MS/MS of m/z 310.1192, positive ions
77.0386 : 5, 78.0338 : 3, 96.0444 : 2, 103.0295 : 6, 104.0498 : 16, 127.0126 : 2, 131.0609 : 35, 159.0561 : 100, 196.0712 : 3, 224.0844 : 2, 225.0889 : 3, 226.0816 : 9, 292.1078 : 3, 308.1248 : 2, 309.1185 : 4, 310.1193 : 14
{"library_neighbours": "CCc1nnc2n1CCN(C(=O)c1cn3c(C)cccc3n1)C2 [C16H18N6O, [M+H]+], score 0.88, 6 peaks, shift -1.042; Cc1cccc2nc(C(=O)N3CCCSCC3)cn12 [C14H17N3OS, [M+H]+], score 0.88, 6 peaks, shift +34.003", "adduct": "[M+H]+", "neutral_mass": "309.1113", "candidate_formulas": "C9H17ClFN7O2 (+1.0 ppm), C17H15N3O3 (+1.9 ppm), C12H21F2N3S2 (-8.3 ppm); 41 CHNOPSFCl formulas within 10 ppm", "formula": "C17H15N3O3", "precursor_ion": "C17H16N3O3+", "groups": "ester; amide; methoxy; benzene ring; pyridine; imidazole", "smiles": "COC(=O)c1ccc(NC(=O)c2cn3c(C)cccc3n2)cc1", "instrument": "Bruker timsTOF Pro 2", "collision_energy": "stepped 20/40/60 eV", "ccs": "172.7"}
